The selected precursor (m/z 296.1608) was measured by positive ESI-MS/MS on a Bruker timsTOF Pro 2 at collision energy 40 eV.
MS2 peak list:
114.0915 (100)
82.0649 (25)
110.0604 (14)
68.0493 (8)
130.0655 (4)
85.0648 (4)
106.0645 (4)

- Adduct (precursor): [M+H]+
- Neutral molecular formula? C14H21N3O4
- Top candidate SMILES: COCC1(C(N)=O)CCCN1C(=O)Cc1c(C)noc1C
